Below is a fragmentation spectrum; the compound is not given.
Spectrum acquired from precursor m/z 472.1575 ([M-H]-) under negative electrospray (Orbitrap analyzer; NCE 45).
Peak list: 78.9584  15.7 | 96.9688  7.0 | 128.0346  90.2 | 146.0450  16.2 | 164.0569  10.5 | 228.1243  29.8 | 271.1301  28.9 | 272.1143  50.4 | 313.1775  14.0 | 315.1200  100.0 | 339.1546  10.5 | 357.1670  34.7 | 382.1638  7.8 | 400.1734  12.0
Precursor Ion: C20H22N7O7-
Fragments: 357.1670 C17H21N6O3-, 146.0450 C5H8NO4-, 128.0346 C5H6NO3-
Formula: C20H23N7O7
Class: Organoheterocyclic compounds > Pteridines and derivatives > Pterins and derivatives
Np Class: Alkaloids; Pseudoalkaloids; pteridine alkaloids
Groups: carboxylic acid; amide; aniline nitrogen; benzene ring; pyrimidine
Smiles: Nc1nc(=O)c2c([nH]1)NCC(CNc1ccc(C(=O)NC(CCC(=O)O)C(=O)O)cc1)N2C=O
Name: Calcium levofolinate
Main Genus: Homo
